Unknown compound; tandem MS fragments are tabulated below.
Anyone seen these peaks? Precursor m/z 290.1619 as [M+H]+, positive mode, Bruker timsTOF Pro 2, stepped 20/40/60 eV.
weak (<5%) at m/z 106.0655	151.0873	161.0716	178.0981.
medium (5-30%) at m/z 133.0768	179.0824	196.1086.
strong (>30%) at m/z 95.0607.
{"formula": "C14H19N5O2", "smiles": "C(=O)(NC(C)c1cn[nH]c1)c1c[nH]nc1C1CCOCC1"}
